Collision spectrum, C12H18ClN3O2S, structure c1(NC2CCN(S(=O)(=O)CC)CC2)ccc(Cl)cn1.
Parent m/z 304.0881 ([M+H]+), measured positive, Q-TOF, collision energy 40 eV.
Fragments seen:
mz,intensity
82.0657,63
83.0736,41
84.0814,999
111.9954,51
112.1129,82
122.0277,318
129.0222,354
176.0748,110
Ion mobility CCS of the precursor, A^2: 162.0
